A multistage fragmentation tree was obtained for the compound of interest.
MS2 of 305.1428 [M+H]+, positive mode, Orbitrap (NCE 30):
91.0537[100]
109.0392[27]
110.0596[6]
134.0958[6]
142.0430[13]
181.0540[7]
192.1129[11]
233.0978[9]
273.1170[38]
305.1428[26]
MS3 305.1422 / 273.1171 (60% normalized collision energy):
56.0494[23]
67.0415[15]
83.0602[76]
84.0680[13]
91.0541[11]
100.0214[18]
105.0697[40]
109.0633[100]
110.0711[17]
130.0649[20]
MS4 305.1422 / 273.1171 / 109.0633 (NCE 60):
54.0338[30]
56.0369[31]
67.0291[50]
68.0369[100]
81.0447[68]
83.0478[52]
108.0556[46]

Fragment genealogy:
C15H21N4OS+, minus CH4O gives C14H17N4S+
Identify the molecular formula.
C15H20N4OS
Structure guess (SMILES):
c1cccc(CN2CCN(c3nc(COC)ns3)CC2)c1
